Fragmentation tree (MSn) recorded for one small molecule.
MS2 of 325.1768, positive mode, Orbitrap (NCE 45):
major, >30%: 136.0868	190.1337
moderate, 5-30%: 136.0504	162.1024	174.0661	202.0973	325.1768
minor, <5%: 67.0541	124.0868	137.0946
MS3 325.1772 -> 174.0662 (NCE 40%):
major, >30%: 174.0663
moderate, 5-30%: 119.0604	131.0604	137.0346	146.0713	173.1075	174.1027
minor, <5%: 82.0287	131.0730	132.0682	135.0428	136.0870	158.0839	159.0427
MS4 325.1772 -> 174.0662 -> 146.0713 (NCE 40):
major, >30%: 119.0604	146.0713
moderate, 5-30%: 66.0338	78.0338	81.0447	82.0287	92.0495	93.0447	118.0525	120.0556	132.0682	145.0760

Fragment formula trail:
C17H21N6O+ -(C8H13N3)-> C9H8N3O+ -(CO)-> C8H8N3+
1. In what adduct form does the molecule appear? [M+H]+
2. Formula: C17H20N6O
3. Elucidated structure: CCc1cc(N2CCC(n3c(=O)[nH]c4cccnc43)CC2)ncn1
4. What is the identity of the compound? 3-[1-(6-ethylpyrimidin-4-yl)piperidin-4-yl]-1H,2H,3H-imidazo[4,5-b]pyridin-2-one
